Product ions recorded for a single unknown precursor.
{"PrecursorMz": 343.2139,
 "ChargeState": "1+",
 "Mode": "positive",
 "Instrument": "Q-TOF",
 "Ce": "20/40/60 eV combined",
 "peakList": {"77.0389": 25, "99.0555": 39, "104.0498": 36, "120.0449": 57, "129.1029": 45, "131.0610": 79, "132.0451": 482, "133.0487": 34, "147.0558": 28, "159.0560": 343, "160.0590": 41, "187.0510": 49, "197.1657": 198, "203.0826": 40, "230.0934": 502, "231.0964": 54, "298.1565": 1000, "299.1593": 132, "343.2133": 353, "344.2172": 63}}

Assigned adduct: [M+H]+. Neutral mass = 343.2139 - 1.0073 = 342.2066 Da.
Mass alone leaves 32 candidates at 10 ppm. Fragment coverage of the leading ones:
C19H26N4O2 +3.1 ppm, 90%
C9H24F2N10O2 +4.2 ppm, 50%
C16H30ClF3N2 +4.9 ppm, 61%
C16H30ClF3N2 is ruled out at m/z 159.0560, a fragment that C19H26N4O2 explains as C9H7N2O+.
Highest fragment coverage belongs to C19H26N4O2, which deviates by +3.1 ppm and has RDBE 9.
Assigned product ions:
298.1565 C17H20N3O2+, loss of dimethylamine or ethylamine (C2H7N)
230.0934 C12H12N3O2+, loss of C7H15N
197.1657 C11H21N2O+, loss of C8H6N2O
159.0560 C9H7N2O+, loss of C10H20N2O
131.0610 C8H7N2+, loss of C11H20N2O2
ID: CN(C)CCN(C(=O)Cn1ncc(=O)c2ccccc21)C1CCCC1  FORMULA: C19H26N4O2
